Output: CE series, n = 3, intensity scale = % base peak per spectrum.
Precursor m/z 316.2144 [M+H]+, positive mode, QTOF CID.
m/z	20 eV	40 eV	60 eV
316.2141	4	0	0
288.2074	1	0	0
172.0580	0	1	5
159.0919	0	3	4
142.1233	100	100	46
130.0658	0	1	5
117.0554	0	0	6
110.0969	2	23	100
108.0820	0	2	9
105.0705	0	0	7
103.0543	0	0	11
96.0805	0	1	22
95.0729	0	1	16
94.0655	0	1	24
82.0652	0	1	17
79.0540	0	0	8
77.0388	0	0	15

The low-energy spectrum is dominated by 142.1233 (C8H16NO+), the high-energy spectrum by 110.0969 (C7H12N+).
{"fragments": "142.1233 C8H16NO+; 110.0969 C7H12N+; 103.0543 C8H7+; 96.0805 C6H10N+; 95.0729 C6H9N+; 94.0655 C6H8N+; 82.0652 C5H8N+; 77.0388 C6H5+", "formula": "C17H25N5O", "smiles": "COCC1CCCN(Cc2nnnn2-c2c(C)cccc2C)C1"}
